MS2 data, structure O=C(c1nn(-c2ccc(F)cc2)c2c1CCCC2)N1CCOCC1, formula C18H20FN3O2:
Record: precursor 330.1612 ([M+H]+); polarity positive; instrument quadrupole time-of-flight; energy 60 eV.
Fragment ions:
# Big peaks
243.093 [C14H12FN2O+]; 95.030 [C6H4F+]; 173.052 [C10H6FN2+]; 122.041; 148.056
# Mid-size peaks
215.062 [C12H8FN2O+]; 160.056; 188.087
